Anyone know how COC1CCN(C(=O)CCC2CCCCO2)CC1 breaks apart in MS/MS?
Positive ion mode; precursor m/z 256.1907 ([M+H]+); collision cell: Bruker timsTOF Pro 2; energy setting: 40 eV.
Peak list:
<peak_mz>67.054 70.065 71.049 77.039 79.054 81.070 82.065 84.081 85.029 93.070 95.086 97.065 114.055 116.108 123.081 141.092 142.086</peak_mz>
<h>116 27 43 43 114 243 48 999 70 64 332 304 28 376 154 46 47</h>
CCS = 160.8
